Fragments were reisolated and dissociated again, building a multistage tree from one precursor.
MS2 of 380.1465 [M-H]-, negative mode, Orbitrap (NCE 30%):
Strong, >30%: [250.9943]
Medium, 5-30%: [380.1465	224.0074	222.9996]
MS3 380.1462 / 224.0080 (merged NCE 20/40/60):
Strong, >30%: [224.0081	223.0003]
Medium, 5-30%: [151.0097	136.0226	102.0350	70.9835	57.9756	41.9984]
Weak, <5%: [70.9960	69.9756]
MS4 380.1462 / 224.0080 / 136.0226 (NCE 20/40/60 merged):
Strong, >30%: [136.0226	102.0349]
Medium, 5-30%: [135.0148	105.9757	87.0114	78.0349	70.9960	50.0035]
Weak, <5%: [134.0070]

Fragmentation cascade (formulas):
C18H26N3O2S2-, minus C9H18NO gives C9H8N2OS2-
{"formula": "C18H27N3O2S2", "smiles": "CCCCN(CCCC)C(=O)CSc1nc2sc(C)c(C)c2c(=O)[nH]1"}
